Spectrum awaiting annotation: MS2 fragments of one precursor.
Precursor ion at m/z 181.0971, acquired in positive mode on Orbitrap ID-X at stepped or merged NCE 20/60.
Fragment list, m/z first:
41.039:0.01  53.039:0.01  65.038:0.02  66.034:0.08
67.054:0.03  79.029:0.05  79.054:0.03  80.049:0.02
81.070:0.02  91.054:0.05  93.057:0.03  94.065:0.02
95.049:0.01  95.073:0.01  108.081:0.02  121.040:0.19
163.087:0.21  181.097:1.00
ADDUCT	[M+H]+
FORMULA	C9H12N2O2
SMILES	CC1CCc2[nH]nc(C(=O)O)c2C1
